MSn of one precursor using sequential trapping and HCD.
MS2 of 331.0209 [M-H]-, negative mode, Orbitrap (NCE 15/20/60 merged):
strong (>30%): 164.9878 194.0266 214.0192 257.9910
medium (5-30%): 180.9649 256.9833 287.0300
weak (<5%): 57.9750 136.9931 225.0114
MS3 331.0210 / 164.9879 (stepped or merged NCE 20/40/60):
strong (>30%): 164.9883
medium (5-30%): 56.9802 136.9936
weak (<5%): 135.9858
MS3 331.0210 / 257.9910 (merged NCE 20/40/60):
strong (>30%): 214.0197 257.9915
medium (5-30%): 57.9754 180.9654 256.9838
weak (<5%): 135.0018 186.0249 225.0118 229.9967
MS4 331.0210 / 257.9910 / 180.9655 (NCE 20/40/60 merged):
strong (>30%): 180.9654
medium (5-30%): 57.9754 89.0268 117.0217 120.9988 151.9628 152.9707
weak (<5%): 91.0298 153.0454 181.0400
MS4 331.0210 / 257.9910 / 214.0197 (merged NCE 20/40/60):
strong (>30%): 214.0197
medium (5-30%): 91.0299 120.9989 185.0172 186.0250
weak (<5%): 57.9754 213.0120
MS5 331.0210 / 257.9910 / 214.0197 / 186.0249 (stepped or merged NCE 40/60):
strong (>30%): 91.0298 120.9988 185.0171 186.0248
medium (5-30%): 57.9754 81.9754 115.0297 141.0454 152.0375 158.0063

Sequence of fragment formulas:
C15H11N2O3S2-, minus C3H5O2 gives C12H6N2OS2-, minus C5H3N gives C7H3NOS2-
C15H11N2O3S2-, minus C3H5O2 gives C12H6N2OS2-, minus CS gives C11H6N2OS-, minus CO gives C10H6N2S-
Anyone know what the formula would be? C15H12N2O3S2. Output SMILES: O(CC)c1ccc2nc(Sc3ncccc3C(=O)O)sc2c1.
